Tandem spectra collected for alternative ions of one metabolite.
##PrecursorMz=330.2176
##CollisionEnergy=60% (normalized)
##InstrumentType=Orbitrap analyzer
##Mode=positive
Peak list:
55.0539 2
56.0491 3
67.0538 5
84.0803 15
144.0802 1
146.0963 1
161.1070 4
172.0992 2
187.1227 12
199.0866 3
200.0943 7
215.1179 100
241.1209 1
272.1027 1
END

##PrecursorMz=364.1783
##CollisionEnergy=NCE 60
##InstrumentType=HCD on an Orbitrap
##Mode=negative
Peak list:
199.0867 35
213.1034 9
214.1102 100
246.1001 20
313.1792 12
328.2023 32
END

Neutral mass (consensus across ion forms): 329.2103 from 330.2176 as [M+H]+; 329.2089 from 364.1783 as [M+Cl]-
FORMULA: C19H27N3O2
FRAGMENTS: from the [M+Cl]- precursor, 328.2023 C19H26N3O2-; 313.1792 C18H23N3O2-; 213.1034 C13H13N2O-; 199.0867 C12H11N2O-
SMILES: c1c(N(C)C)ccc2[nH]c(C)c(CN3CC(C)OC(C)C3)c(=O)c12
